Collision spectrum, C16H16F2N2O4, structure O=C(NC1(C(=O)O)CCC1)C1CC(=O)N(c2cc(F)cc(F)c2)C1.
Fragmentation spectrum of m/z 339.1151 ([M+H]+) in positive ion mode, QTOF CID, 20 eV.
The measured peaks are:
293.109 100% <C15H15F2N2O2+> | 339.115 22% <C16H17F2N2O4+> | 152.071 12% | 198.076 11% <C9H12NO4+> | 142.047 9% <C7H6F2N+> | 196.058 5% <C10H8F2NO+> | 224.052 4% <C11H8F2NO2+> | 70.066 4% <C4H8N+>
